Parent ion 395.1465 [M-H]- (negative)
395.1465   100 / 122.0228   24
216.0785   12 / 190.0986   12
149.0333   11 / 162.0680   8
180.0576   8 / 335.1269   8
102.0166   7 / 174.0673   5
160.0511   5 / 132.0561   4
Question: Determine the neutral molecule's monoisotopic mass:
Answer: 396.1522
Question: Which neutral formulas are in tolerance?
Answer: C10H26ClFN6O7 (+0.6 ppm), C11H21F5N6O4 (-1.7 ppm), C18H28Cl2F2N2O (-2.3 ppm), C17H19F3N6O2 (+4.1 ppm); 132 CHNOPSFCl formulas within 10 ppm
Question: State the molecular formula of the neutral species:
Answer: C17H19F3N6O2
Question: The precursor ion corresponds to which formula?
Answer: C17H18F3N6O2-
Question: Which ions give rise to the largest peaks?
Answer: 335.1269 C17H15N6O2-, 216.0785 C11H10N3O2-, 190.0986 C10H12N3O-, 180.0576 C8H7FN3O-, 149.0333 C5H4F3N2-
Question: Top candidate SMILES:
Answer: Cc1nc2cc(O)nn2c(C)c1CCC(=O)NCc1c(C(F)(F)F)cnn1C
Question: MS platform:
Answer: Bruker timsTOF Pro 2
Question: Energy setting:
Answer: stepped 20/40/60 eV
Question: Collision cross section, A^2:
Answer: 185.3
